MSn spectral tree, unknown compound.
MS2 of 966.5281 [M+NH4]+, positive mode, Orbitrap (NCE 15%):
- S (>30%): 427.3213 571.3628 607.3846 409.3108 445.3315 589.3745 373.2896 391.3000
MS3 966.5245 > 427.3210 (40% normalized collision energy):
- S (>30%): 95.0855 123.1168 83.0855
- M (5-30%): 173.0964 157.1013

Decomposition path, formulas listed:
C46H80NO20+ -(C18H37NO17)-> C28H43O3+
{"formula": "C46H76O20", "class": "Steroids and steroid derivatives / Steroidal glycosides", "smiles": "CC(C)=C(C)CC(O)C(C)C1CCC2C3C4OC4C4(O)CC(OC5OC(CO)C(OC6OC(CO)C(OC7OC(CO)C(O)C(O)C7O)C(O)C6O)C(O)C5O)CC(O)C4(C)C3CCC12C"}
